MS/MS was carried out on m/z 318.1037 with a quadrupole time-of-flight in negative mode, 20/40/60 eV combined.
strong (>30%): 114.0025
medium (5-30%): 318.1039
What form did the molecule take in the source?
[M-H]-
Monoisotopic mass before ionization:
319.1103
What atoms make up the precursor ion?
C14H16N5O2S-
Key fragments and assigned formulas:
114.0025 C4H4NOS-
Note: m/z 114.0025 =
C4H4NOS-
Single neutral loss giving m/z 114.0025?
C10H12N4O
Candidate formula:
C14H17N5O2S
Degree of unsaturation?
9
Groups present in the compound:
amide, nitrile, pyrazole, thiazole
Give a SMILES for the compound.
Cc1csc(=O)n1CCC(=O)Nc1ccn(CCCC#N)n1
